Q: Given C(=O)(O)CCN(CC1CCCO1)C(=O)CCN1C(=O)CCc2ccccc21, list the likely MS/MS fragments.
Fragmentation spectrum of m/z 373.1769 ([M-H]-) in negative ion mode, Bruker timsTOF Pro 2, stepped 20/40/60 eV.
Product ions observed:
abundant (> 30 %): 146.0614 [C9H8NO-] 154.0878 [C8H12NO2-] 226.1088 [C11H16NO4-] | less abundant (5–30 %): 70.0305 [C3H4NO-] 144.0461 [C9H6NO-] 172.0982 [C8H14NO3-] 373.1762 [C20H25N2O5-] | low abundance (≤ 5 %): 128.0499 [C9H6N-] 301.1560 [C17H21N2O3-]
